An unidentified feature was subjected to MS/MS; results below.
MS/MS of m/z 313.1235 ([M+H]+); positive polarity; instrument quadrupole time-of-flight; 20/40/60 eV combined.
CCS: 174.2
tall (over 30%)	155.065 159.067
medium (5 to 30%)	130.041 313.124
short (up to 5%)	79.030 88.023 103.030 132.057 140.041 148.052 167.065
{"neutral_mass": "312.1157", "fragments": "167.065 C8H11N2S+; 159.067 C8H7N4+; 155.065 C7H11N2S+; 130.041 C7H4N3+", "formula": "C15H16N6S", "rdbe": "11", "groups": "aniline nitrogen; pyridine; thiazole", "smiles": "CN(C)c1nc2c(s1)CN(c1ccc3nccnc3n1)CC2", "name": "N,N-dimethyl-5-{pyrido[2,3-b]pyrazin-6-yl}-4H,5H,6H,7H-[1,3]thiazolo[5,4-c]pyridin-2-amine"}
